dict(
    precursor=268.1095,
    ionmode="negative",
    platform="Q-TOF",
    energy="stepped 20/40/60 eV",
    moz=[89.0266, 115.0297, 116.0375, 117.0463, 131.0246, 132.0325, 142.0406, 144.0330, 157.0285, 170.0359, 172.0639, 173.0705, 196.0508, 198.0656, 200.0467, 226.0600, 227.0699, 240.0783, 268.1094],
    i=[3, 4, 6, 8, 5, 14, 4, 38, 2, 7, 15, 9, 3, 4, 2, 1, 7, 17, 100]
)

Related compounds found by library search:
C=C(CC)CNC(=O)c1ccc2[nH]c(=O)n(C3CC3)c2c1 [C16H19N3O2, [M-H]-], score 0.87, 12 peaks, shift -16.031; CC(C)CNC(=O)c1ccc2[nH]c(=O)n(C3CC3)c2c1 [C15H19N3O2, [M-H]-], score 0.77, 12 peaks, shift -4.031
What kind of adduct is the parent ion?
[M-H]-
Formula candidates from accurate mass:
C15H15N3O2 (+1.3 ppm), C10H16ClN7 (+4.5 ppm), C14H20ClNO2 (-5.5 ppm), C10H15F4N3O (+6.1 ppm), C9H20ClN3O4 (+9.4 ppm); 19 CHNOPSFCl formulas within 10 ppm
Proposed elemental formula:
C15H15N3O2
Sum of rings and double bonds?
10
Canonical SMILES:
CC#CCNC(=O)c1ccc2[nH]c(=O)n(C3CC3)c2c1
